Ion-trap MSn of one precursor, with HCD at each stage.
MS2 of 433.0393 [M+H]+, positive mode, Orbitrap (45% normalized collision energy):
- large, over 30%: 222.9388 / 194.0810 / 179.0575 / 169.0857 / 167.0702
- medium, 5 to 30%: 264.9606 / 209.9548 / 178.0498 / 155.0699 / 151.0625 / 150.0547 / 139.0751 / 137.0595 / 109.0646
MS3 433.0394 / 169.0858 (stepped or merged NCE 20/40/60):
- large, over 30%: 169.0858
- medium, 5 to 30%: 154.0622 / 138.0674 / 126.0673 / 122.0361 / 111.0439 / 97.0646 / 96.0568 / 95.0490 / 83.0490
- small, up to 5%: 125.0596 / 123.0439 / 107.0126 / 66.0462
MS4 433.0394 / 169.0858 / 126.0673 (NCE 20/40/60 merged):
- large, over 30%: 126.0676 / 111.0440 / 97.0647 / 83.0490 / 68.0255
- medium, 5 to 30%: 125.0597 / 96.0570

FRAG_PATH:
C19H18BrN2O5+, minus C10H5BrN2O2 gives C9H13O3+, minus C2H3O gives C7H10O2+
Formula	C19H17BrN2O5
Smiles	c1c(C(=O)NN=Cc2c(OC)cc(OC)cc2OC)oc2ccc(Br)cc12
